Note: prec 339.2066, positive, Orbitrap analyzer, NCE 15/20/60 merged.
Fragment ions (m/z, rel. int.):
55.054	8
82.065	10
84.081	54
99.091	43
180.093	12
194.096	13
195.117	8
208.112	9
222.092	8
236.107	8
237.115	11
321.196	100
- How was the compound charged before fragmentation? [M+H]+
- Predicted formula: C21H26N2O2
- Fragment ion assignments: 321.196 C21H25N2O+, 194.096 C14H12N+, 180.093 C14H12+, 99.091 C5H11N2+, 84.081 C5H10N+
- Neutral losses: H2O (water) to 321.196
- Predicted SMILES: Cc1cccc(C(O)(C(=O)NN2CCCCC2)c2cccc(C)c2)c1
